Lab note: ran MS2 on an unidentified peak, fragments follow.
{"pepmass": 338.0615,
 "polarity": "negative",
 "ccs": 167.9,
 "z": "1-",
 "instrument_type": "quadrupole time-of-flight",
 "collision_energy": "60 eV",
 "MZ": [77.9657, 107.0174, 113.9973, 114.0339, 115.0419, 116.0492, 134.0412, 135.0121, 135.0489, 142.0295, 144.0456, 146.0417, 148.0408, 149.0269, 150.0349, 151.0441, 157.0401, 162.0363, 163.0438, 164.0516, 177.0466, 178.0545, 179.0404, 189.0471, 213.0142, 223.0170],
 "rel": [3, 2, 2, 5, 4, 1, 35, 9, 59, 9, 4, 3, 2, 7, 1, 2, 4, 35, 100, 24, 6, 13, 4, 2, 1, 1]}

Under [M-H]-, neutral M equals 338.0615 + 1.0073 = 339.0688 Da.
Formula: C14H14FN3O4S, -0.4 ppm, RDBE 9 (one of 93 candidates at 10 ppm).
With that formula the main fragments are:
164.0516 C9H7FNO-, loss of C5H6N2O3S
162.0363 C9H5FNO-, loss of C5H8N2O3S
144.0456 C9H6NO-, loss of C5H7FN2O3S
142.0295 C9H4NO-, loss of C5H9FN2O3S
134.0412 C8H5FN-, loss of C6H8N2O4S
Fragment-to-structure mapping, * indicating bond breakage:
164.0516 *c1cc2c(cc1F)NC(=O)CC2
162.0363 *c1cc2c(cc1F)NC(=O)CC2
144.0456 *c1cc2c(cc1*)NC(=O)CC2
142.0295 *c1cc2c(cc1*)NC(=O)CC2
It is 7-fluoro-N-[(5-methyl-1,3-oxazol-2-yl)methyl]-2-oxo-1,2,3,4-tetrahydroquinoline-6-sulfonamide, C14H14FN3O4S; SMILES string Cc1cnc(CNS(=O)(=O)c2cc3c(cc2F)NC(=O)CC3)o1.
